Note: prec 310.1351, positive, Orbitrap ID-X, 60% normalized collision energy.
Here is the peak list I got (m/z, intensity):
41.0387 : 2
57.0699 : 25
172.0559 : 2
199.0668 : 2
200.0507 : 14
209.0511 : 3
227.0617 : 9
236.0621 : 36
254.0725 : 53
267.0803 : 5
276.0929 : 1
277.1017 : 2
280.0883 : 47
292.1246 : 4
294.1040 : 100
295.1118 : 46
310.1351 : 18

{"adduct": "[M+H]+", "neutral_mass": "309.1277", "formula": "C18H16FN3O", "fragments": "295.1118 C17H14FN3O+; 294.1040 C17H13FN3O+; 292.1246 C18H15FN3+; 280.0883 C16H11FN3O+; 254.0725 C14H9FN3O+; 236.0621 C14H7FN3+; 57.0699 C4H9+", "class": "Isoquinolones and derivatives", "smiles": "CC(C)(C)c1nc2c3cc[nH]c(=O)c3c3cc(F)ccc3c2[nH]1", "name": "Pyridone 6"}
